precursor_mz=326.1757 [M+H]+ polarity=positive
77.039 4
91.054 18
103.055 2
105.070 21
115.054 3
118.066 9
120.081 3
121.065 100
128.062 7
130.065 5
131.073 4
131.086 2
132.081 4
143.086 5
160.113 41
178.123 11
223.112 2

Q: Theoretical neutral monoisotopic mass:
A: 325.1678
Q: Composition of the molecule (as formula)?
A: C20H23NO3
Q: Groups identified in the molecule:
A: amide, methoxy, benzene ring, morpholine
Q: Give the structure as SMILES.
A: COc1cccc(CC(=O)N2CC(C)OC(c3ccccc3)C2)c1
Q: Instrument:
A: Bruker timsTOF Pro 2
Q: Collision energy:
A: 40 eV
Q: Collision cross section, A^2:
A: 184.3
